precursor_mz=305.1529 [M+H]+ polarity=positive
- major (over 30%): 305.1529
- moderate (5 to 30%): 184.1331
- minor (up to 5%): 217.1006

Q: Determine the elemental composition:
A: C13H24N2O4S
Q: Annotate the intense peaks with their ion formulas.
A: 184.1331 C10H18NO2+
Q: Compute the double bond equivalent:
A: 3
Q: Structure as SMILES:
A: O=S(=O)(NC1CCCN(CC2COCCO2)C1)C1CC1
Q: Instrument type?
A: Orbitrap ID-X
Q: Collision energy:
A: NCE 20%
